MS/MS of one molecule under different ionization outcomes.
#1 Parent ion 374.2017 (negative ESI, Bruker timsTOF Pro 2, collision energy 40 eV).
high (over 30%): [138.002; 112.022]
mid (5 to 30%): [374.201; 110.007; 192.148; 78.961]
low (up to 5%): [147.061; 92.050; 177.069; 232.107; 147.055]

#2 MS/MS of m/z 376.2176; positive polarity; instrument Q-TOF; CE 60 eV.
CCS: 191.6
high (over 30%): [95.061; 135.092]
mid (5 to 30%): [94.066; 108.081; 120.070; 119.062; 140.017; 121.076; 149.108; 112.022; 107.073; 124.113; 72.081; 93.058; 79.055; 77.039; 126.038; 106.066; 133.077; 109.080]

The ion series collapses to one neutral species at 375.2090 from 374.2017 as [M-H]-, 375.2103 from 376.2176 as [M+H]+.
- Molecular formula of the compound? C19H29N5OS
- Fragment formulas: from the [M+H]+ precursor, 135.092 C8H11N2+; 120.070 C7H8N2+; 108.081 C7H10N+; 95.061 C5H7N2+; 94.066 C6H8N+
- Structure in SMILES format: CCN1CCCC(CN(C)C(=O)Nc2cscc2C)C1c1cnn(C)c1
